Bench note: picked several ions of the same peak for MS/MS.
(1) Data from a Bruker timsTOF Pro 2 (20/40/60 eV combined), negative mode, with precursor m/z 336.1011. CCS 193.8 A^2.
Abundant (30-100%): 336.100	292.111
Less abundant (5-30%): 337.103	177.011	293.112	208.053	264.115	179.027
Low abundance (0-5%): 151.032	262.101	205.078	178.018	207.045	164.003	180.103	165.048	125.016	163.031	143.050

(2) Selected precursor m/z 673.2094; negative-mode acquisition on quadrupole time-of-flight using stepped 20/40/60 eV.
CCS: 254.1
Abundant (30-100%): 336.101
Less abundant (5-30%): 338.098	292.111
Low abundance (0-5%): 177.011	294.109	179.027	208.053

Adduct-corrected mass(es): 337.1084 from 336.1011 as [M-H]-; 337.1083 from 673.2094 as [2M-H]-.
Formula: C17H20ClNO4
Annotate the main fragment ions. from the [M-H]- precursor, 292.111 C16H19ClNO2-, 264.115 C15H19ClNO-, 208.053 C11H11ClNO-, 179.027 C10H8ClO-, 177.011 C10H6ClO-
Annotated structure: O=C(O)CN(C(=O)C1CC1c1cccc(Cl)c1)C1CCOCC1
